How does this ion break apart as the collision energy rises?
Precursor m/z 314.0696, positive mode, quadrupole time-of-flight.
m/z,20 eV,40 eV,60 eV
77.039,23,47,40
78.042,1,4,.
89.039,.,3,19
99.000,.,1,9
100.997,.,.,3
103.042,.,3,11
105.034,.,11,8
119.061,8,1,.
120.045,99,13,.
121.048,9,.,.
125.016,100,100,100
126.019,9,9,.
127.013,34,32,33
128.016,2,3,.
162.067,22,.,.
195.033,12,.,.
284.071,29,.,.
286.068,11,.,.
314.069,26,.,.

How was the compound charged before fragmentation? [M+H]+. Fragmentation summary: 162.067 C8H8N3O+, 125.016 C7H6Cl+, 103.042 C7H5N+, 89.039 C7H5+, 77.039 C6H5+. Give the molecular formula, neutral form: C16H12ClN3O2. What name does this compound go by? 2-(4-chlorophenyl)-N-(4-phenyl-1,2,5-oxadiazol-3-yl)acetamide. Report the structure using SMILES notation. O=C(Cc1ccc(Cl)cc1)Nc1nonc1-c1ccccc1.
